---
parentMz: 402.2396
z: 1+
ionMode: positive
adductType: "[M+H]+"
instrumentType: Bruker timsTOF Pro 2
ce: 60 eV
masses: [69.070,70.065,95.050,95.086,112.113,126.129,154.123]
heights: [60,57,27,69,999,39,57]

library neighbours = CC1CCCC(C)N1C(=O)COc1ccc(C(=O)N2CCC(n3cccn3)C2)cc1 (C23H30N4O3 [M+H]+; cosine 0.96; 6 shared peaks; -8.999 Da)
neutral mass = 401.2315
formula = C22H31N3O4
fragments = 112.113 C7H14N+, 95.086 C7H11+, 69.070 C5H9+
smiles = C(=O)(NC1(CC(N)=O)CCC1)c1ccc(OCC(=O)N2C(C)CCCC2C)cc1
name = N-[1-(carbamoylmethyl)cyclobutyl]-4-[2-(2,6-dimethylpiperidin-1-yl)-2-oxoethoxy]benzamide
